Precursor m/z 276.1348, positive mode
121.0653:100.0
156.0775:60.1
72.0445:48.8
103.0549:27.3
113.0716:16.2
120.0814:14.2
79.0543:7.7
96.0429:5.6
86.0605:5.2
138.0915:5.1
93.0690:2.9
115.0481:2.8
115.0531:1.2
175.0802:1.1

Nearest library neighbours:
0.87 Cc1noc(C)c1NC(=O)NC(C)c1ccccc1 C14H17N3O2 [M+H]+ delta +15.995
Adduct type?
[M+H]+
Q: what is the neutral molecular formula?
C14H17N3O3
Give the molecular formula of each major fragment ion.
156.0775 C6H10N3O2+, 121.0653 C8H9O+, 113.0716 C5H9N2O+, 103.0549 C8H7+, 72.0445 C3H6NO+
Any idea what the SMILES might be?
c1(C)onc(C)c1NC(=O)NC(CO)c1ccccc1
Instrument:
Bruker timsTOF Pro 2
Which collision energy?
20 eV
CCS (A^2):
162.3
